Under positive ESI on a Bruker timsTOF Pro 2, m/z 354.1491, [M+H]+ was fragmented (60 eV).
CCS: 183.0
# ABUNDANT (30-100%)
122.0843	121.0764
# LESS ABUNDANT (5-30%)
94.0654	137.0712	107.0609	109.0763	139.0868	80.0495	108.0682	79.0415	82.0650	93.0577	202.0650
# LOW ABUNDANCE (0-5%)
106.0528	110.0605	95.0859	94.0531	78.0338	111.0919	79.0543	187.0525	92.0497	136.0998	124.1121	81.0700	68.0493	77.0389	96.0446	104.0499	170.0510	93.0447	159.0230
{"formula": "C16H23N3O4S", "smiles": "N(C)(C)c1ccc(S(=O)(=O)N2C(C(=O)O)CC3CCCCC32)cn1"}
